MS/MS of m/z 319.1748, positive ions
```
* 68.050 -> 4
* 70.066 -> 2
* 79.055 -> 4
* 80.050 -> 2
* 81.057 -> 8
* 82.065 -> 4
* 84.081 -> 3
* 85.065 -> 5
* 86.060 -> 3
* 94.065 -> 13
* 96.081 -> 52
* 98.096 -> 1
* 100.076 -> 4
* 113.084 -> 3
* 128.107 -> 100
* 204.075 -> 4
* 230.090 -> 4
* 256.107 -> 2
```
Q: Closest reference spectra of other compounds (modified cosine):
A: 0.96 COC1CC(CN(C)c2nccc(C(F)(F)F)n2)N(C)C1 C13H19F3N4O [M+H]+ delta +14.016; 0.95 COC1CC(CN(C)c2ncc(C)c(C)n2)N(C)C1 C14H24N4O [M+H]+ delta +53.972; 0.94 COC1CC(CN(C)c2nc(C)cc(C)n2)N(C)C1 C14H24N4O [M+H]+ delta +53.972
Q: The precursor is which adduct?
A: [M+H]+
Q: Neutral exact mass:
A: 318.1667
Q: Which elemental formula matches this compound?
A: C14H21F3N4O
Q: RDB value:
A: 5
Q: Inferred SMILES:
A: c1(N(C)CC2CC(OC)CN2C)nc(C)cc(C(F)(F)F)n1
Q: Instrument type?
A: Bruker timsTOF Pro 2
Q: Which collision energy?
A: 40 eV
Q: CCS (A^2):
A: 161.6
